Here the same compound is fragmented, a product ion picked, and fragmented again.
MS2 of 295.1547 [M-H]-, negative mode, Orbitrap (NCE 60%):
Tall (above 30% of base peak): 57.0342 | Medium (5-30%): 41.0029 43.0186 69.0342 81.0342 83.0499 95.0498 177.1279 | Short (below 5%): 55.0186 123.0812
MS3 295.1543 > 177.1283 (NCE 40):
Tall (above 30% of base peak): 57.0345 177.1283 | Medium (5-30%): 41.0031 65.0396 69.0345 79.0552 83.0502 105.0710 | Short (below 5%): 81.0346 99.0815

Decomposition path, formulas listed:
C16H23O5- -(C4H6O4)-> C12H17O-
{"formula": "C16H24O5", "smiles": "CC(=O)CCCC=CC1CC(O)CC1C(O)C=CC(=O)O"}
